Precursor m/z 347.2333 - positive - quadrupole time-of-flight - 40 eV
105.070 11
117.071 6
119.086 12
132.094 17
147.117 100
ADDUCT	[M+H]+
FORMULA	C20H30N2O3
SMILES	CN(CC(=O)N1CCC(C(=O)O)CC1)Cc1ccc(C(C)(C)C)cc1
